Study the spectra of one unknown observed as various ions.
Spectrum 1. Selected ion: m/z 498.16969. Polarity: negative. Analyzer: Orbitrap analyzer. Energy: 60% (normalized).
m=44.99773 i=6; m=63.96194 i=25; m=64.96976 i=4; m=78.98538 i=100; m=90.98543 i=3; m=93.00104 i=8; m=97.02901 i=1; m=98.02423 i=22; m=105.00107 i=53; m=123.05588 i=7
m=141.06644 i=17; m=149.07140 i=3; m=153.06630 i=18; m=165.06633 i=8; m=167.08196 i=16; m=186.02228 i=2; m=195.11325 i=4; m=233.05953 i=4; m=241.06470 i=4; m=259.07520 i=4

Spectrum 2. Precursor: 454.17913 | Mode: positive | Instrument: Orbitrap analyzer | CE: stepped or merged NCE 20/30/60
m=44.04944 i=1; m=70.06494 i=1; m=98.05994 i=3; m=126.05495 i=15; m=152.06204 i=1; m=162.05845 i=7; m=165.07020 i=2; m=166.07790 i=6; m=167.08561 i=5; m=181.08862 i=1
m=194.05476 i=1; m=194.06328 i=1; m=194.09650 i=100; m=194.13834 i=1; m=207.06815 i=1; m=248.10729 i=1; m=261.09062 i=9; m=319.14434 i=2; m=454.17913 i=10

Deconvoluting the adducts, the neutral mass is 453.1715 from 498.16969 as [M+HCOO]-; 453.1719 from 454.17913 as [M+H]+.
1. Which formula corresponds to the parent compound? C24H27N3O4S
2. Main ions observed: from the [M+H]+ precursor, 261.09062 C10H17N2O4S+; 194.09650 C14H12N+; 166.07790 C13H10+; 162.05845 C6H12NO2S+; 126.05495 C6H8NO2+
3. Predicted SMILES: O=C(NCCN1CCS(=O)(=O)CC1)C1CC(=O)N(c2ccc3c(c2)Cc2ccccc2-3)C1
